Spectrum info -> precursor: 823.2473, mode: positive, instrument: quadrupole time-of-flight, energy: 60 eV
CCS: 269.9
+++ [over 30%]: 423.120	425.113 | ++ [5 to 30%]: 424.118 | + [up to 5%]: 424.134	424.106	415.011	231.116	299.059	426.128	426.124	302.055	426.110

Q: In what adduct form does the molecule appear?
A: [2M+Na]+
Q: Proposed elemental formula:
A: C20H21ClN4O3
Q: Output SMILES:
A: CCN(CC(=O)Nc1ccccc1OC)Cc1cc(=O)n2cc(Cl)ccc2n1
